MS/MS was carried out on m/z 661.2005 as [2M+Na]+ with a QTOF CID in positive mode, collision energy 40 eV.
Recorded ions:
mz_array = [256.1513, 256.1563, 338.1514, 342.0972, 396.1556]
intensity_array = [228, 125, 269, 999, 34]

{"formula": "C14H19F2NO3S"}
